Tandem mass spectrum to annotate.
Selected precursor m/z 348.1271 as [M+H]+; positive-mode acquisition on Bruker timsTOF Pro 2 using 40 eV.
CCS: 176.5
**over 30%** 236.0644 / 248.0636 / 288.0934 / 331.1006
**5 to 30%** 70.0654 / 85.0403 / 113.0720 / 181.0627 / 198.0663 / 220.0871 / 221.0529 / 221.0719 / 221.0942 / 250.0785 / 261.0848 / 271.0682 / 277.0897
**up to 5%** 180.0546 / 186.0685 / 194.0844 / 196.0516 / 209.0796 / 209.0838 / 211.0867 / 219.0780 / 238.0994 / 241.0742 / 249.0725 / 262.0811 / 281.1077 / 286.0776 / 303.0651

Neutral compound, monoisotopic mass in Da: 347.1194. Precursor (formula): C16H16F2N5O2+. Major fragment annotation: 331.1006 C16H13F2N4O2+; 288.0934 C15H12F2N3O+; 261.0848 C14H11F2N2O+; 248.0636 C12H8F2N3O+; 236.0644 C11H8F2N3O+. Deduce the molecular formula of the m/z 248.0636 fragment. C12H8F2N3O+. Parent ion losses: H3N (ammonia) to 331.1006. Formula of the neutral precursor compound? C16H15F2N5O2. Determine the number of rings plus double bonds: 11. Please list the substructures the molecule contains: aniline nitrogen; nitrile; urea; benzene ring; pyridine; pyrrolidine. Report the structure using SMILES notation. N#Cc1cnc2ccc(OC(F)F)cc2c1N1CCC(NC(N)=O)C1.
